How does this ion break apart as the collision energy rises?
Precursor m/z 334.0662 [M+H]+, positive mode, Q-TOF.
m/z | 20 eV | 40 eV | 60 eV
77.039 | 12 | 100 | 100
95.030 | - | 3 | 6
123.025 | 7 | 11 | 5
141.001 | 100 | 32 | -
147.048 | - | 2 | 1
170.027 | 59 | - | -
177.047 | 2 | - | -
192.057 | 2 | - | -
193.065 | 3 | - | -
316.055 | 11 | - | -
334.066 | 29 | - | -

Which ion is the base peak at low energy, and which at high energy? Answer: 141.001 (C6H5O2S+) and 77.039 (C6H5+), respectively.
FRAGMENTS: 316.055 C15H11FN3O2S+, 170.027 C7H8NO2S+, 141.001 C6H5O2S+, 77.039 C6H5+
FORMULA: C15H12FN3O3S
SMILES: O=S(=O)(NCc1noc(-c2cccc(F)c2)n1)c1ccccc1
